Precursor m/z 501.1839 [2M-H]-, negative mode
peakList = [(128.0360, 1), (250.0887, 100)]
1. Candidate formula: C13H14FNO3
2. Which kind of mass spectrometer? Bruker timsTOF Pro 2
3. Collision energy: 20 eV
4. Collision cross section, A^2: 218.9
